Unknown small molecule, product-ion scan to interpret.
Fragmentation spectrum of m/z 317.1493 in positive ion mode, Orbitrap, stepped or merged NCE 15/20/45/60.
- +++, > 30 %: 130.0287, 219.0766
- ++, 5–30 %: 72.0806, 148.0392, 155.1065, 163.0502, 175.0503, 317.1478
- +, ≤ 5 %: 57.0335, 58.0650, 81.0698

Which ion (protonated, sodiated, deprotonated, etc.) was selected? [M+H]+
Deduce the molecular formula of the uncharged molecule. C17H20N2O4
What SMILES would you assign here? C(C1COC2(CCCCC2)O1)n1[nH]c(=O)c2ccccc2c1=O
